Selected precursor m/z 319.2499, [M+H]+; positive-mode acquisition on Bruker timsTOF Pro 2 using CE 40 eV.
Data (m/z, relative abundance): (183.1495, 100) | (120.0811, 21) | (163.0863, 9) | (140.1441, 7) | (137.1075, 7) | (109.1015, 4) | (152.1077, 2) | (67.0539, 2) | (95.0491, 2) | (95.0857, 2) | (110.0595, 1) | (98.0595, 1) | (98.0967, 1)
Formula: C18H30N4O
Smiles: Cc1ccc(CNC(=O)NCC2N(C)CCCC2(C)C)nc1C
